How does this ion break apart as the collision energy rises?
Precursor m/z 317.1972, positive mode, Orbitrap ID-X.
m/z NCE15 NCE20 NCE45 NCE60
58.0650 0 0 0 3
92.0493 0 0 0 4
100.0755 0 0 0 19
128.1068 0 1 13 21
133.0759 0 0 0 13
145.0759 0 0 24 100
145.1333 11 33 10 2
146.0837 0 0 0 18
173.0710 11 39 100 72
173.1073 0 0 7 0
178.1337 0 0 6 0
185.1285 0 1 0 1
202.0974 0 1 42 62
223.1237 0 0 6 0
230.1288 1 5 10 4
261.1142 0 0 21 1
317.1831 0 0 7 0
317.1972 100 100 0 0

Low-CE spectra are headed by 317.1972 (C17H25N4O2+); high-CE spectra are headed by 145.0759 (C9H9N2+).
{"adduct": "[M+H]+", "fragments": "202.0974 C11H12N3O+; 173.0710 C10H9N2O+; 146.0837 C9H10N2+; 145.1333 C7H17N2O+; 145.0759 C9H9N2+; 133.0759 C8H9N2+; 128.1068 C7H14NO+; 100.0755 C5H10NO+", "formula": "C17H24N4O2", "smiles": "Cc1nc2ccccc2n1CC(=O)NCCCN1CCOCC1"}
